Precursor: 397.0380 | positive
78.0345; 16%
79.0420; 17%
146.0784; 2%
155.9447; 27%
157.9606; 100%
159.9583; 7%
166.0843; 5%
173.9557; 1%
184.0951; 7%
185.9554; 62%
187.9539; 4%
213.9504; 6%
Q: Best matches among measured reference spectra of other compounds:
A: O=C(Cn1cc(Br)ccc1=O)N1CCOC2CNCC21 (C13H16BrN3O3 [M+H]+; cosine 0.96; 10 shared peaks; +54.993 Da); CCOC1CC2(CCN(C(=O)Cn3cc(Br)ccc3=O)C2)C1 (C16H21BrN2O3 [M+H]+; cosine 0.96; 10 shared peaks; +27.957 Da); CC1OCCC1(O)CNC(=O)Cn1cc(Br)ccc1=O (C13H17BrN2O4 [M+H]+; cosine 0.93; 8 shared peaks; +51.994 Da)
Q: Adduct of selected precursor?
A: [M+H]+
Q: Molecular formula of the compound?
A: C14H16BrF3N2O3
Q: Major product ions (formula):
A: 185.9554 C6H5BrNO+, 155.9447 C5H3BrN+, 79.0420 C5H5N+
Q: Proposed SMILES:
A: O=C(Cn1cc(Br)ccc1=O)N1CCCC(O)(C(F)(F)F)CC1
Q: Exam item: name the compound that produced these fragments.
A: 5-bromo-1-{2-[4-hydroxy-4-(trifluoromethyl)azepan-1-yl]-2-oxoethyl}-1,2-dihydropyridin-2-one
Q: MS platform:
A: Bruker timsTOF Pro 2
Q: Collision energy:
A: 60 eV
Q: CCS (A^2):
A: 172.3
